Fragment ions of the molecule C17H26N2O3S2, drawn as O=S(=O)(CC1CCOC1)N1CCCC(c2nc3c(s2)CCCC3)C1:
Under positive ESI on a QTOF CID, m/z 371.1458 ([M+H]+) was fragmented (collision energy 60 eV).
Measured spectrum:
strong (>30%): 140.053 166.069 192.084
medium (5-30%): 152.053 153.061 178.069 179.076 194.099
CCS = 186.0
